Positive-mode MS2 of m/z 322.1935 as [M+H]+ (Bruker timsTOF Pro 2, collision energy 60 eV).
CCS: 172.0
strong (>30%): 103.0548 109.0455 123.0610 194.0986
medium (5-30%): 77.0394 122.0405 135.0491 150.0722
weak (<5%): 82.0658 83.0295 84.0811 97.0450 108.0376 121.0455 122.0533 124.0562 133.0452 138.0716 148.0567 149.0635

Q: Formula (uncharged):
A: C17H24FN3O2
Q: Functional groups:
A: amide, primary amine, tertiary amine, benzene ring, piperidine, morpholine, aryl fluoride
Q: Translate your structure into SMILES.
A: NC1CCCN(C(=O)C(c2ccccc2F)N2CCOCC2)C1
